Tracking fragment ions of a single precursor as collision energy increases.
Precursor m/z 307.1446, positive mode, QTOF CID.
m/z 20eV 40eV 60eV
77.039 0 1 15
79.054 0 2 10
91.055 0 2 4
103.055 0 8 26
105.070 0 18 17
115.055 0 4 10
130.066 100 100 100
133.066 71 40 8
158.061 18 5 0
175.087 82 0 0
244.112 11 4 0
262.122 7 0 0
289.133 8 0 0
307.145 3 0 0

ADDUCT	[M+H]+
FORMULA	C19H18N2O2
SMILES	O=C(Cc1c[nH]c2ccccc12)NC1c2ccccc2CC1O
